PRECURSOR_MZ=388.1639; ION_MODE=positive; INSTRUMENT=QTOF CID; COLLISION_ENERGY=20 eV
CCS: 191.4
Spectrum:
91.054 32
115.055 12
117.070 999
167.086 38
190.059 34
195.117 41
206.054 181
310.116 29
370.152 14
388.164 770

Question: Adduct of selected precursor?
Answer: [M+H]+
Question: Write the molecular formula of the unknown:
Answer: C21H20F3N3O
Question: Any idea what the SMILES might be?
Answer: O=C(Cn1ccc(C(F)(F)F)n1)NCCC(c1ccccc1)c1ccccc1
